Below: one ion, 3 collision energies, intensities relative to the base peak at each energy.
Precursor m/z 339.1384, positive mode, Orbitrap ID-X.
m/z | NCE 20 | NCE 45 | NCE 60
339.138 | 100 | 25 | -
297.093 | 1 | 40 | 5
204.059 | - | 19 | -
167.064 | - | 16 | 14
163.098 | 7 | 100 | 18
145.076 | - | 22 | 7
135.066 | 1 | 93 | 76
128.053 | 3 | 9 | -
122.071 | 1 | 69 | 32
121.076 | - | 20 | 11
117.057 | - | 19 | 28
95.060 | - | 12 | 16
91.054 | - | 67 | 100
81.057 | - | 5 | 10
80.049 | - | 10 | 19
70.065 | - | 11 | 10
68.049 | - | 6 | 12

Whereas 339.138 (C17H19N6S+) is the most intense fragment under gentle conditions, 91.054 (C7H7+) prevails under harsh ones.
Adduct: [M+H]+
Fragments: 297.093 C14H13N6S+; 121.076 C7H9N2+; 95.060 C5H7N2+; 91.054 C7H7+; 80.049 C5H6N+
Formula: C17H18N6S
Smiles: CCCc1cc(-c2nn3c(Cc4ccccc4)nnc3s2)n(C)n1
Name: 3-benzyl-6-(1-methyl-3-propyl-1H-pyrazol-5-yl)[1,2,4]triazolo[3,4-b][1,3,4]thiadiazole
